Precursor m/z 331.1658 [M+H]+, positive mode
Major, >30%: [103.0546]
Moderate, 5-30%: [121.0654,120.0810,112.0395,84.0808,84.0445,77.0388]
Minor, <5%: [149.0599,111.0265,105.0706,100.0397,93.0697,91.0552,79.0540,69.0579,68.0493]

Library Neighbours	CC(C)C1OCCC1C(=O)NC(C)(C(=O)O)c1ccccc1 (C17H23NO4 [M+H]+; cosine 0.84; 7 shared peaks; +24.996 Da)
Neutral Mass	330.1580
Formula	C18H22N2O4
Smiles	CC(NC(=O)C1CC(=O)N(CC2CC2)C1)(C(=O)O)c1ccccc1
Instrument	Bruker timsTOF Pro 2
Collision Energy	60 eV
Ccs	180.9
